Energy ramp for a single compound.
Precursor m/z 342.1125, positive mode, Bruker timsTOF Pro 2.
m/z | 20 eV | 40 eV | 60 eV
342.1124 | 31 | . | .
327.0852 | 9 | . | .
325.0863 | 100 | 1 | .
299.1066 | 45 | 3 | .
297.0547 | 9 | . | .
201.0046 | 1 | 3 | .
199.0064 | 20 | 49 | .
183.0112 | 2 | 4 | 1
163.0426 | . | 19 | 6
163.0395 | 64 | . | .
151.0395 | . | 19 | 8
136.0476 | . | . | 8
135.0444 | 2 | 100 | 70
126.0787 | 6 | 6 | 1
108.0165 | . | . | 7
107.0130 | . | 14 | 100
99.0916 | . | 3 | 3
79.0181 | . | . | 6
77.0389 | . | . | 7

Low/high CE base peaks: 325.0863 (C14H17N2O5S+) / 107.0130 (C6H3O2+).
Q: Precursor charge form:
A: [M+H]+
Q: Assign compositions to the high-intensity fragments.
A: 325.0863 C14H17N2O5S+; 299.1066 C13H19N2O4S+; 199.0064 C8H7O4S+; 135.0444 C8H7O2+; 107.0130 C6H3O2+
Q: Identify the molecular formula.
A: C14H19N3O5S
Q: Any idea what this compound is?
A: 4-(2,3-dihydro-1,4-benzodioxine-6-sulfonyl)-1,4-diazepane-1-carboxamide
Q: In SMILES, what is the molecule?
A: O=C(N)N1CCCN(S(=O)(=O)c2ccc3c(c2)OCCO3)CC1
